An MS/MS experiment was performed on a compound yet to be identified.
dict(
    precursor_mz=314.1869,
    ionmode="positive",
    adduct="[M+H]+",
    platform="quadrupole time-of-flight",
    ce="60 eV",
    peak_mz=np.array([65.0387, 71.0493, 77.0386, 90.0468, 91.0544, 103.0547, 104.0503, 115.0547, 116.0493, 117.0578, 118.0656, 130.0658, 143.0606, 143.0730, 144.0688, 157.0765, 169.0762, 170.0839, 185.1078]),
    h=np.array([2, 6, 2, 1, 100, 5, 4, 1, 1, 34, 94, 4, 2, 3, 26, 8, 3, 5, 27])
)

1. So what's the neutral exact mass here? 313.1790
2. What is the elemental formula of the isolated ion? C18H24N3O2+
3. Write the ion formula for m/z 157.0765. C10H9N2+
4. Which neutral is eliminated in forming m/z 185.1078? C6H11NO2
5. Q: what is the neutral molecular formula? C18H23N3O2
6. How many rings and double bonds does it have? 9
7. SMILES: CCC(NC(=O)CC1CCCO1)c1nc(-c2ccccc2)c[nH]1
